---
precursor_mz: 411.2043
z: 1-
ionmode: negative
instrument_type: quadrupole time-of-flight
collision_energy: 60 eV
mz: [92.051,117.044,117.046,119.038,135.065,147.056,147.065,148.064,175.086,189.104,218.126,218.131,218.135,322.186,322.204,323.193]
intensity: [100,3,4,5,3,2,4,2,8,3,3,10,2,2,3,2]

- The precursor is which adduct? [M+HCOO]-
- Determine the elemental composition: C21H26N4O2
- Identify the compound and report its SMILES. NC(=O)Nc1ccc(C(=O)NCC2CCN(CCc3ccccc3)C2)cc1
